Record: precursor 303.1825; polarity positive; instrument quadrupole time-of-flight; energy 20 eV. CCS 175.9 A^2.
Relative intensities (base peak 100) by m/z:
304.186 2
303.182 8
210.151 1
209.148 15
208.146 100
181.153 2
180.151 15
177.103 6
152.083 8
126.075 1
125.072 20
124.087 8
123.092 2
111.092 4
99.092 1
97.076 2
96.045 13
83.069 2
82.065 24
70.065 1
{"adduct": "[M+H]+", "precursor_ion": "C16H23N4O2+", "formula": "C16H22N4O2", "rdbe": "8", "smiles": "CC(C)Cc1noc(CN2CCC(Oc3ccncc3)C2)n1", "name": "4-[(1-{[3-(2-methylpropyl)-1,2,4-oxadiazol-5-yl]methyl}pyrrolidin-3-yl)oxy]pyridine"}
